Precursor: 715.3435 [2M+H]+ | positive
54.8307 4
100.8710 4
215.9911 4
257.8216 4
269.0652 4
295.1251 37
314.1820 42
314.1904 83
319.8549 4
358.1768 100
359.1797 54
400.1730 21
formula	C19H23N3O4
precursor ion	C38H47N6O8+
smiles	O=C(O)C(C(=O)Nc1ccc2[nH]c(C3CCCO3)nc2c1)C1CCCC1
instrument	Bruker timsTOF Pro 2
collision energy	20/40/60 eV combined
ccs	266.4
